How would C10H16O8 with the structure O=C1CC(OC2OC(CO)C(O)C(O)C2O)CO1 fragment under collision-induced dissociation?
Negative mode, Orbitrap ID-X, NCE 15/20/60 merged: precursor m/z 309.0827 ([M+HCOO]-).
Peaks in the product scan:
44.9977|999
59.0134|321
71.0134|88
89.0240|412
101.0240|92
113.0240|74
119.0346|168
131.0345|29
143.0345|63
149.0450|30
161.0453|93
179.0557|550
309.0824|161
